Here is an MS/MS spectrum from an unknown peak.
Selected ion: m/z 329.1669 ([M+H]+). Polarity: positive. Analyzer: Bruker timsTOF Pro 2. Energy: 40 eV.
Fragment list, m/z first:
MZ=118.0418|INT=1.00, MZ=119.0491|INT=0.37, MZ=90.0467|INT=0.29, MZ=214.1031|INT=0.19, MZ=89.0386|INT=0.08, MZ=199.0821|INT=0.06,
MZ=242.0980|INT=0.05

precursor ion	C19H22FN2O2+
formula	C19H21FN2O2
smiles	c1(CN2CCOCC2)ccc(C(=O)Nc2ccc(C)c(F)c2)cc1
name	N-(3-fluoro-4-methylphenyl)-4-[(morpholin-4-yl)methyl]benzamide
